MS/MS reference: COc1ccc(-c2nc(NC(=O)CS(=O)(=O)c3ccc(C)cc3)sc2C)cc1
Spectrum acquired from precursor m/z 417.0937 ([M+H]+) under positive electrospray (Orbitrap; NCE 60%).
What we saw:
91.0538	0.10
109.0644	0.09
119.0600	0.12
145.0645	0.04
147.0674	0.04
155.0157	0.05
162.0910	0.05
164.0287	0.23
177.0366	0.04
179.0523	0.14
187.0864	0.22
194.0632	0.04
205.0429	0.09
206.0508	0.20
219.0582	0.09
219.0731	0.04
220.0664	0.99
221.0743	1.00
233.0741	0.06
247.0535	0.32
